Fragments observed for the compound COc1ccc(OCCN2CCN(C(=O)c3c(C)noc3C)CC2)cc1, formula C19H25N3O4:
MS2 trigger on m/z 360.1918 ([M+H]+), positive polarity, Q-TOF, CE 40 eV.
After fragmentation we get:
124.040 100 C6H6NO2+
82.029 69 C4H4NO+
193.098 12 C10H13N2O2+
151.081 6
236.140 6 C12H18N3O2+
179.082 5 C9H11N2O2+
237.156 5
113.108 4 C6H13N2+
167.082 4 C8H11N2O2+
68.050 3 C4H6N+
317.149 3 C17H21N2O4+
123.044 2 C7H7O2+
CCS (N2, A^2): 195.8
